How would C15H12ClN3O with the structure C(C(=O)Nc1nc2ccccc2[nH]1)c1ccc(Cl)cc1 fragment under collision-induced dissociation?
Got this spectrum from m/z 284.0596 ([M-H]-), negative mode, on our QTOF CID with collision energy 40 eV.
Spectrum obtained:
<132.057, 1.00>;
<158.037, 0.80>;
<150.995, 0.08>
